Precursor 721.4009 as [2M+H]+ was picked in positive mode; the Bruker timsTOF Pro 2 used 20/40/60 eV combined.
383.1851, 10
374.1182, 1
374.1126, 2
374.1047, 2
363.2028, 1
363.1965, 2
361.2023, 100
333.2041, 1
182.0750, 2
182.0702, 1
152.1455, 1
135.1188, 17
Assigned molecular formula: C22H24N4O. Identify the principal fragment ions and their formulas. 361.2023 C22H25N4O+; 135.1188 C10H15+. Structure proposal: N#Cc1cccc(-c2c[nH]c(CNC(=O)C34CC5CC(CC(C5)C3)C4)n2)c1.
